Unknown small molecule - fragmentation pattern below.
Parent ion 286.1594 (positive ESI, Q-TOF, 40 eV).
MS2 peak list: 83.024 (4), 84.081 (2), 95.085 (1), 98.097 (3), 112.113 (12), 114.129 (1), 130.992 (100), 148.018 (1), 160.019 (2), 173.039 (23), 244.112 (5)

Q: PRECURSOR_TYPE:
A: [M+H]+
Q: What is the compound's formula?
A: C13H23N3O2S
Q: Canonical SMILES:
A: CC(C)n1cc(S(=O)(=O)N2CCCCCC2C)cn1
